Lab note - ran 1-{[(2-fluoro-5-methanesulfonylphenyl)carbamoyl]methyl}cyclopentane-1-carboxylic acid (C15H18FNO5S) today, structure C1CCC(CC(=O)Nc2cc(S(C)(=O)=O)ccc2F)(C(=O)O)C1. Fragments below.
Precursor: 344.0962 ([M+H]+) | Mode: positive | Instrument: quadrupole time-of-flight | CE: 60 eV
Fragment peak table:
Dominant [over 30%]: m/z 111.0482, 188.0182 [C7H7FNO2S+]
Intermediate [5 to 30%]: m/z 67.0546 [C5H7+], 109.0320, 203.0621, 97.0323, 144.9997 [C5H4FNOS+], 177.0953, 81.0699 [C6H9+], 160.0446, 65.0383 [C5H5+], 190.0337 [C7H9FNO2S+], 256.0788, 154.9836 [C6H2FNOS+]
CCS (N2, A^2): 182.5
